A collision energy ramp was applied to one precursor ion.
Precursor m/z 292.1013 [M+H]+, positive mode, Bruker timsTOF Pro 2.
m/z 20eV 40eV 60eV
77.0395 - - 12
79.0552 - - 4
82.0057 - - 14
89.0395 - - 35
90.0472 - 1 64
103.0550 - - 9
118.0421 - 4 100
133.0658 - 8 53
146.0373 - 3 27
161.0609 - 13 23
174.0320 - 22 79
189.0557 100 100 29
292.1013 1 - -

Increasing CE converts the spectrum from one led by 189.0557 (C11H9O3+) to one led by 118.0421 (C8H6O+).
Question: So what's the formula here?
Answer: C15H17NO3S
Question: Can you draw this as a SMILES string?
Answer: COc1ccc2oc(C)c(C(=O)N3CCSCC3)c2c1
Question: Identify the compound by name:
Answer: 4-(5-methoxy-2-methyl-1-benzofuran-3-carbonyl)thiomorpholine
